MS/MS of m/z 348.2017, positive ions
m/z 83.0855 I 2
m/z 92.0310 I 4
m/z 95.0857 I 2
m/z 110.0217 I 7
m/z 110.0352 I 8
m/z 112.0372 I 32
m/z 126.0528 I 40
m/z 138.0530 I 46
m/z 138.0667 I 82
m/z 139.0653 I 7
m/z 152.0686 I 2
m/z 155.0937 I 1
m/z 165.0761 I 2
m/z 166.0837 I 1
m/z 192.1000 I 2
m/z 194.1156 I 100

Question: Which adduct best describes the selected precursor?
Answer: [M+H]+
Question: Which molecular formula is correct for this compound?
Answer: C15H24F3N5O
Question: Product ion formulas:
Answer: 194.1156 C9H15F3N+, 138.0667 C6H8N3O+, 138.0530 C5H7F3N+, 126.0528 C4H7F3N+, 112.0372 C3H5F3N+, 110.0352 C4H4N3O+, 110.0217 C3H3F3N+, 92.0310 C3H4F2N+
Question: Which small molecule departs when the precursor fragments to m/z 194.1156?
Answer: C6H10N4O
Question: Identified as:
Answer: 2-ethyl-5-methyl-N-{1-[1-(2,2,2-trifluoroethyl)piperidin-4-yl]ethyl}-2H-1,2,3-triazole-4-carboxamide
Question: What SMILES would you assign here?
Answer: CCn1nc(C)c(C(=O)NC(C)C2CCN(CC(F)(F)F)CC2)n1
Question: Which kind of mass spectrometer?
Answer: Bruker timsTOF Pro 2
Question: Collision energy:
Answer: 40 eV
Question: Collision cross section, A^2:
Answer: 178.9
